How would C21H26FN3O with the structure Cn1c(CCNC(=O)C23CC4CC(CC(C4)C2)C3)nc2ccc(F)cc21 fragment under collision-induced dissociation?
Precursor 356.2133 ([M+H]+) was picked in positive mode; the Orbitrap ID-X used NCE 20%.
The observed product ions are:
peak 138.066 I=8
peak 158.084 I=5 = C10H10N2+
peak 175.123 I=5
peak 177.082 I=14 = C10H10FN2+
peak 219.149 I=7
peak 356.213 I=100 = C21H27FN3O+
